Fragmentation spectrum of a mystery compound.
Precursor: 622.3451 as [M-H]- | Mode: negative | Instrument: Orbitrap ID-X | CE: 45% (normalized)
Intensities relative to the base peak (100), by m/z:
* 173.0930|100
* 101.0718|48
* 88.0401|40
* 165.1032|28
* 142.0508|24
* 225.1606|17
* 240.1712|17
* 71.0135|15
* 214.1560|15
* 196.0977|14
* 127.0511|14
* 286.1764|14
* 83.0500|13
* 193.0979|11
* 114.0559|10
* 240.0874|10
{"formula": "C30H49N5O9", "smiles": "CCC(C)C1NC(=O)C2CCCN2C(=O)C(CC(C)C(=O)O)OC(=O)CCNC(=O)C(C)N(C)C(=O)C(C(C)C)N(C)C1=O", "name": "Destruxin D", "reported_from": "Metarhizium anisopliae"}
